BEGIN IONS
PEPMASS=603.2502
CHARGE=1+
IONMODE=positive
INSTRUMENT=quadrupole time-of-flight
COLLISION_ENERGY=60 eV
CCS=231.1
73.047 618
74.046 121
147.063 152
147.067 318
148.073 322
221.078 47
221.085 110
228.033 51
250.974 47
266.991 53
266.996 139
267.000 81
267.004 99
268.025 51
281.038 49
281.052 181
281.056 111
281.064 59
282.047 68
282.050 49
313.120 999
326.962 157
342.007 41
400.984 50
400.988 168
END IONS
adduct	[2M+Na]+
formula	C12H22N2O4S
smiles	CC1CN(S(=O)(=O)N2CCCC2C)CCC1C(=O)O
name	3-methyl-1-[(2-methylpyrrolidin-1-yl)sulfonyl]piperidine-4-carboxylic acid
